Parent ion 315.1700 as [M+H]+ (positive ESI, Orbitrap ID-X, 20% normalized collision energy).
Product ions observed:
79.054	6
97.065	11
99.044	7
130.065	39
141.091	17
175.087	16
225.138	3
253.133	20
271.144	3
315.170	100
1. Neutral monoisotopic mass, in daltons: 314.1630
2. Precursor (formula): C18H23N2O3+
3. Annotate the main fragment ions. 253.133 C16H17N2O+, 141.091 C8H13O2+, 130.065 C9H8N+
4. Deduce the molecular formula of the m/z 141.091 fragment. C8H13O2+
5. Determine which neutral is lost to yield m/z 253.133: C2H6O2
6. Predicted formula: C18H22N2O3
7. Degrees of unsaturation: 9
8. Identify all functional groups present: amide; benzene ring; indole
9. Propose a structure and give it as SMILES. O=C(Cn1ccc2ccccc21)NC1CCC2OCCOC2C1
